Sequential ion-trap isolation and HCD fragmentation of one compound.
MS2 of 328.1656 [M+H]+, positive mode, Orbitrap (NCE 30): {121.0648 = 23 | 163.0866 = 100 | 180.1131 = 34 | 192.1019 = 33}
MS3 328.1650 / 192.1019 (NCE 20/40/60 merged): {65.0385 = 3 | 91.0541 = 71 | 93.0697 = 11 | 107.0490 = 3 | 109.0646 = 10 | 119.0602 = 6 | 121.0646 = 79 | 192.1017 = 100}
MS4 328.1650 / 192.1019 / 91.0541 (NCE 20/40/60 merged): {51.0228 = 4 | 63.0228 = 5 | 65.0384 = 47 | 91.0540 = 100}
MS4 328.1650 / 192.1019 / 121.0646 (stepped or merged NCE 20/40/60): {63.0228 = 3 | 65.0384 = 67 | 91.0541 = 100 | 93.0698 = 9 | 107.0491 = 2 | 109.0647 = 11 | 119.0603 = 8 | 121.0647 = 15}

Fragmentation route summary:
C18H22N3O3+, minus C7H8N2O gives C11H14NO2+, minus C4H7NO2 gives C7H7+
C18H22N3O3+, minus C7H8N2O gives C11H14NO2+, minus C3H5NO gives C8H9O+
formula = C18H21N3O3
smiles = COc1ccccc1CC(=O)NCCn1nc(C2CC2)ccc1=O
